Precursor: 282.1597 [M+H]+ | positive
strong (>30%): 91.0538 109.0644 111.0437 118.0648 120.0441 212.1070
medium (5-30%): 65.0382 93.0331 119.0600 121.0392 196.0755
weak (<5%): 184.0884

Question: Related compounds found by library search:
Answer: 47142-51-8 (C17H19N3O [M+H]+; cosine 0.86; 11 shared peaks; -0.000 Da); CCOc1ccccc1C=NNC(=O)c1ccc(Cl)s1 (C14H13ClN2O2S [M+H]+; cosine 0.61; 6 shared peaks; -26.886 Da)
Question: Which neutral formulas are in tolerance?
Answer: C7H17F2N9O (0.0 ppm), C9H23N5O3S (+0.9 ppm), C17H19N3O (-1.4 ppm), C9H21ClFN7 (-2.4 ppm), C10H16FN9 (+4.1 ppm); 6 CHNOPSFCl formulas within 5 ppm
Question: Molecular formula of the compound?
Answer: C17H19N3O
Question: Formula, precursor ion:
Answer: C17H20N3O+
Question: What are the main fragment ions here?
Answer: 212.1070 C14H14NO+, 120.0441 C7H6NO+, 119.0600 C7H7N2+, 118.0648 C8H8N+, 91.0538 C7H7+
Question: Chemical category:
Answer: Amines
Question: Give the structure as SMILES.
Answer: Cc1ccc(N(CC2=NCCN2)c2cccc(O)c2)cc1
Question: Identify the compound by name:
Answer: phentolamine
Question: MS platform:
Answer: Orbitrap ID-X
Question: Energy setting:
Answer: NCE 60%
